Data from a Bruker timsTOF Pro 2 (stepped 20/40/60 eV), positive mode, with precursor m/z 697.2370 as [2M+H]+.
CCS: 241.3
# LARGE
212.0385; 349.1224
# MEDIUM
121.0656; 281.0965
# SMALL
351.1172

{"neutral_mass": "348.1144", "formula": "C17H20N2O4S", "smiles": "Cc1cc(S(N)(=O)=O)cc(C(=O)N2CCCC2c2ccco2)c1C", "name": "3-[2-(furan-2-yl)pyrrolidine-1-carbonyl]-4,5-dimethylbenzene-1-sulfonamide"}
